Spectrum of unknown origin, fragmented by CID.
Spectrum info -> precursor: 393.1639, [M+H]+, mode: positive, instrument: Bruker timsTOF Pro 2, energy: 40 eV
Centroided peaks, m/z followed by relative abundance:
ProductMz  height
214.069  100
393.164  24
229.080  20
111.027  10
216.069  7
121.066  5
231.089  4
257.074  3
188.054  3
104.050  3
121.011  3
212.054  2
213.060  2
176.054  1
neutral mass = 392.1558
precursor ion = C23H25N2O2S+
fragments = 229.080 C13H13N2S+, 214.069 C13H12NS+, 121.066 C8H9O+
formula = C23H24N2O2S
rdbe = 13
groups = amide; methoxy; benzene ring; thiazole
smiles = O=C(CCc1ccccc1OC)NC1CCCc2nc(-c3ccccc3)sc21
